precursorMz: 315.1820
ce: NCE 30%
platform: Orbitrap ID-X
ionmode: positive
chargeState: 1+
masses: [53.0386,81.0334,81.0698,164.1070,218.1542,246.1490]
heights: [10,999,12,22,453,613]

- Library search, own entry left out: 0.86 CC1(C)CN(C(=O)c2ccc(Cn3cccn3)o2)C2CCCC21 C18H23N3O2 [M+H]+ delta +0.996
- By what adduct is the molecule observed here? [M+H]+
- Molecular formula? C17H22N4O2
- Determine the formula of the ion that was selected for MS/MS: C17H23N4O2+
- Top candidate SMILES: O=C(c1ccc(Cn2ccnn2)o1)N1CCC2(CCCC2)CC1
